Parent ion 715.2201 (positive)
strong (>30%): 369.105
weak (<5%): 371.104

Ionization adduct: [2M+Na]+
What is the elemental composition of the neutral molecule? C18H19FN2O2S
Sum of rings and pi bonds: 10
MS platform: Bruker timsTOF Pro 2
Which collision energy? stepped 20/40/60 eV
CCS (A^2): 257.3
